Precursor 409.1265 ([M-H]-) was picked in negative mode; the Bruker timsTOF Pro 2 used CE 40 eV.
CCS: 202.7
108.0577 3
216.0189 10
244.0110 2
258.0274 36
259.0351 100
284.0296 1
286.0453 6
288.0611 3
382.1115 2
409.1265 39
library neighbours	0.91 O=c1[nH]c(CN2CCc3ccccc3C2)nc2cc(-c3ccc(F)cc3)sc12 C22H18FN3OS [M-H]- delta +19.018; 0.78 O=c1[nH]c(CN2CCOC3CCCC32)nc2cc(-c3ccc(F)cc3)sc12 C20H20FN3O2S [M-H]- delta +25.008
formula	C20H19FN6OS
fragments	286.0453 C14H9FN3OS-; 259.0351 C13H8FN2OS-
groups	tertiary amine; benzene ring; thiophene; pyrimidine; aryl fluoride
smiles	O=c1[nH]c(CN(C)Cc2nnc3n2CCC3)nc2cc(-c3ccc(F)cc3)sc12
